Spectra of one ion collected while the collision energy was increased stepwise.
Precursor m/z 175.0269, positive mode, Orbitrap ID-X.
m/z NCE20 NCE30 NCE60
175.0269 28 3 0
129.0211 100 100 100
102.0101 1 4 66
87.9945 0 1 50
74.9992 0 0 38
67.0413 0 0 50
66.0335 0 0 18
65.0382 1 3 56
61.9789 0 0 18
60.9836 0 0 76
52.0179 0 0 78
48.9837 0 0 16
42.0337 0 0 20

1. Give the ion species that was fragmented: [M+H]+
2. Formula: C6H7ClN2O2
3. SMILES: Cc1nn(CC(=O)O)cc1Cl
